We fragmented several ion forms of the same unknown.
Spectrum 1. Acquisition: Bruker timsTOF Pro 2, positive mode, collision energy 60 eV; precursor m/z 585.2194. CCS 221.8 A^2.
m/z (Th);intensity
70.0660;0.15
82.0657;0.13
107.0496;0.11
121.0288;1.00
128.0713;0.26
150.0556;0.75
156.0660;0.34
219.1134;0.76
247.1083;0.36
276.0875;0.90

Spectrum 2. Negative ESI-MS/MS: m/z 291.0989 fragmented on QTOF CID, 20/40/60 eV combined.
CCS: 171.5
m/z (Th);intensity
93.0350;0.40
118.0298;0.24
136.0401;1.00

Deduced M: 292.1061 from 585.2194 as [2M+H]+; 292.1062 from 291.0989 as [M-H]-.
- What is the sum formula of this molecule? C14H16N2O5
- Fragment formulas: from the [2M+H]+ precursor, 276.0875 C14H14NO5+, 247.1083 C13H15N2O3+, 219.1134 C12H15N2O2+, 150.0556 C8H8NO2+, 121.0288 C7H5O2+
- Give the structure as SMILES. NC(=O)c1ccc(OCC(=O)N2CCCC2C(=O)O)cc1
